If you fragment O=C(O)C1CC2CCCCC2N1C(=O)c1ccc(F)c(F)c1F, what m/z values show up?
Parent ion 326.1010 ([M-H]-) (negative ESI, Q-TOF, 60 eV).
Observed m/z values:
93.014 4 "C6H2F-"
111.005 18 "C6HF2-"
113.020 8 "C6H3F2-"
117.014 2
131.011 10 "C6H2F3-"
137.020 9
180.026 100 "C9H4F2NO-"
204.063 7
232.096 4
Collision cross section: 180.9
